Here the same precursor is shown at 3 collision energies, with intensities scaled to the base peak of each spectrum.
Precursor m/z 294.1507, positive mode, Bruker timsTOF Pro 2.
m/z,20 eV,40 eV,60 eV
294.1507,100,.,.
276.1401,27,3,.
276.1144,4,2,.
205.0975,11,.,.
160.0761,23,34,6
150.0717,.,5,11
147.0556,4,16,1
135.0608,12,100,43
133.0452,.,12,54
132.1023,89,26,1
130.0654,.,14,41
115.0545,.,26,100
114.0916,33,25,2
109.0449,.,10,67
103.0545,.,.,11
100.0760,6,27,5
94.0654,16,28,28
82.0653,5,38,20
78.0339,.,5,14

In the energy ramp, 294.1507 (C16H21FNO3+) starts as the base peak and 115.0545 (C9H7+) ends as it.
ADDUCT	[M+H]+
FRAGMENTS	276.1401 C16H19FNO2+, 160.0761 C10H10NO+, 150.0717 C9H9FN+, 135.0608 C9H8F+, 133.0452 C9H6F+, 132.1023 C6H14NO2+, 130.0654 C9H8N+, 115.0545 C9H7+
FORMULA	C16H20FNO3
SMILES	OCC1CC(OC)CN1C(=O)CC=Cc1ccccc1F
NAME	4-(2-fluorophenyl)-1-[(2S,4S)-2-(hydroxymethyl)-4-methoxypyrrolidin-1-yl]but-3-en-1-one
